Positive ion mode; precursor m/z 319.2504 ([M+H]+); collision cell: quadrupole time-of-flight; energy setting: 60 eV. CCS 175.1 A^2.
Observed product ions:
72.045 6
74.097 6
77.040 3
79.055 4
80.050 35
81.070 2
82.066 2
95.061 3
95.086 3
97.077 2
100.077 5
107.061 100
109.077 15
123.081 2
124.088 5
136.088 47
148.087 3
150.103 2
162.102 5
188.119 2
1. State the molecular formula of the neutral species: C18H30N4O
2. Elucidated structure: CCN(CC)C(=O)CCC1CCN(c2nc(C)cnc2C)CC1
